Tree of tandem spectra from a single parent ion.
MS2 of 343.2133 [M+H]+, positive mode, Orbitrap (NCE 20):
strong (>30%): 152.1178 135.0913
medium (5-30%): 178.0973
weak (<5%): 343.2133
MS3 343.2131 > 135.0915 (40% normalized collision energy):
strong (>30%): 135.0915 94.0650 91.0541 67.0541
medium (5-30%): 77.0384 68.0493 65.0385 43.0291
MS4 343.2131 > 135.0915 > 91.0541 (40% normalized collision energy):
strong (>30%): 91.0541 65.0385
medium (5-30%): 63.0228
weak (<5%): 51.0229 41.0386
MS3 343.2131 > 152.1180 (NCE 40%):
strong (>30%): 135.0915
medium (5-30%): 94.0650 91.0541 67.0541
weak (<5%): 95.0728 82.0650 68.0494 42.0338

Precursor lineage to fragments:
C19H27N4O2+ -(C11H16N2O2)-> C8H11N2+ -(CH4N2)-> C7H7+
C19H27N4O2+ -(C11H13NO2)-> C8H14N3+
1. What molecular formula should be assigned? C19H26N4O2
2. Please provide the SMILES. CCCCOc1ccc(NC(=O)NCc2cc(C3CC3)n(C)n2)cc1
